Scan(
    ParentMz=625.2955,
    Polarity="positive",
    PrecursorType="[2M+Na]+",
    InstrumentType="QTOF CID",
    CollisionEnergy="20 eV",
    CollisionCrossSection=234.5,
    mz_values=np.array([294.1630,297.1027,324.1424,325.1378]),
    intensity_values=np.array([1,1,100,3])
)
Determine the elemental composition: C15H19N5O2
Assigned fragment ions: 324.1424 C15H19N5NaO2+
